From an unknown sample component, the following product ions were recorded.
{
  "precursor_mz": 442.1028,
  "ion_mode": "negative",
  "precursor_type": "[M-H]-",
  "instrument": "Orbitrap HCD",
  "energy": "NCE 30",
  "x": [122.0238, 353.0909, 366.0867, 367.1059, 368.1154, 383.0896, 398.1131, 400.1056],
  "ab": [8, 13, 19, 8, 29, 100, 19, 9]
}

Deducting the [M-H]- adduct from the precursor gives 442.1028 + 1.0073 = 443.1101 Da.
Against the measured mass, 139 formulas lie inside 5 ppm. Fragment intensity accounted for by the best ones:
C14H23FN3O10P -1.0 ppm, 100%
C10H19F5N7O5P -1.1 ppm, 100%
C18H18N7O5P -1.4 ppm, 100%
C24H17N3O6 -3.7 ppm, 100%
Parsimony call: C24H17N3O6 (-3.7 ppm, RDBE 18) beats C18H18N7O5P, which covers the fragments equally but needs more heteroatom kinds.
Key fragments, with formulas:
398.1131 C23H16N3O4-, loss of carbon dioxide (CO2)
368.1154 C23H16N2O3-, loss of CNO3
367.1059 C23H15N2O3-, loss of CHNO3
366.0867 C22H12N3O3-, loss of C2H4O3
353.0909 C22H13N2O3-, loss of C2H3NO3
122.0238 C6H4NO2-, loss of C18H12N2O4
Bond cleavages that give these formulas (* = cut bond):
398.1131 *c1ccc(-n2c(C=Cc3cccc([N+](=O)[O-])c3)nc3ccc(OC)cc3c2=O)cc1
368.1154 *c1cccc(C=Cc2nc3ccc(*)cc3c(=O)n2-c2ccc(C(=O)O)cc2)c1
367.1059 *c1cccc(C=Cc2nc3ccc(*)cc3c(=O)n2-c2ccc(C(=O)O)cc2)c1
366.0867 *c1ccc(-n2c(C=Cc3cccc([N+](=O)[O-])c3)nc3ccc(*)cc3c2=O)cc1
The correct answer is QNZ46, C24H17N3O6, SMILES COc1ccc2nc(C=Cc3cccc([N+](=O)[O-])c3)n(-c3ccc(C(=O)O)cc3)c(=O)c2c1.
